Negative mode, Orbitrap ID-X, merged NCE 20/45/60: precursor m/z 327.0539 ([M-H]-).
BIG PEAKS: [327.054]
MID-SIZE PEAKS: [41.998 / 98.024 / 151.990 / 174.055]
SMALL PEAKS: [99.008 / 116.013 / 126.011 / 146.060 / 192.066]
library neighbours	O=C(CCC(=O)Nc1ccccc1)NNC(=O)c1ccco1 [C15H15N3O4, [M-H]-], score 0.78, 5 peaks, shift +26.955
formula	C17H13ClN2O3
precursor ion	C17H12ClN2O3-
fragments	174.055 C10H8NO2-; 151.990 C7H3ClNO-; 98.024 C4H4NO2-; 41.998 CNO-
smiles	O=C(Nc1ccc(Cl)cc1)c1ccc(N2C(=O)CCC2=O)cc1
